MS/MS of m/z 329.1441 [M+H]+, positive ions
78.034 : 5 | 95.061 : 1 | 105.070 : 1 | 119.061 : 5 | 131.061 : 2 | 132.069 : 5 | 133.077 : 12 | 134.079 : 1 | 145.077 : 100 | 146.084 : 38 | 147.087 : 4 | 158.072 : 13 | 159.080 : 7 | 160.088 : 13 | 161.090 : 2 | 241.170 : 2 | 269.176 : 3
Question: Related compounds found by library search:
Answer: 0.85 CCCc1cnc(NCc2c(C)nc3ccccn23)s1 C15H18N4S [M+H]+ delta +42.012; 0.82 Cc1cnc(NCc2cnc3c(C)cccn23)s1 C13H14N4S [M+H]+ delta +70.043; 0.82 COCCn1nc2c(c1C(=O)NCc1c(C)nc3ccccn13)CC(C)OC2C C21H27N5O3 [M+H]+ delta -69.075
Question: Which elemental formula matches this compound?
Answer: C17H20N4OS
Question: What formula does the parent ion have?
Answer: C17H21N4OS+
Question: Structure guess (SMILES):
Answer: c1(C2CCCCC2)nnc(SCc2c(C)nc3ccccn23)o1
Question: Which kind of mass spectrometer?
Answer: Bruker timsTOF Pro 2
Question: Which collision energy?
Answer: 40 eV
Question: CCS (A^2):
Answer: 182.1
